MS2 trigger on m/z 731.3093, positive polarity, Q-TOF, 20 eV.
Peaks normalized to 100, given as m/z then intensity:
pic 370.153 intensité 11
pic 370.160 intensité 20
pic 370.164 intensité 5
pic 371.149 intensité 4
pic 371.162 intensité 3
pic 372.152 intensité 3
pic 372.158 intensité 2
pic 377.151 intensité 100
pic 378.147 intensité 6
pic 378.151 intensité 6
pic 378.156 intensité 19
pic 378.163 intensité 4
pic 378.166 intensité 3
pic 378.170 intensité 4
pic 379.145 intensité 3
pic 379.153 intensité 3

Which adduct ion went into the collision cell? [2M+Na]+. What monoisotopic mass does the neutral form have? 354.1613. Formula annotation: C17H26N2O4S. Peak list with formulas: 377.151 C17H26N2NaO4S+.
